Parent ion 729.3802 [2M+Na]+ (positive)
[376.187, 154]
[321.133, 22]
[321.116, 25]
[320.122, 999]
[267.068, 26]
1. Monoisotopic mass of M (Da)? 353.1964
2. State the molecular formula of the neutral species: C18H23N7O
3. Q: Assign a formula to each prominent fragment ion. 320.122 C14H15N7NaO+
4. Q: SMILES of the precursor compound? c1(C2CC2)cc(C(=O)Nc2ncnn2C(C)(C)C)c2c(C)nn(C)c2n1
5. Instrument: Bruker timsTOF Pro 2
6. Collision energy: 60 eV
7. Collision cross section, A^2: 275.2
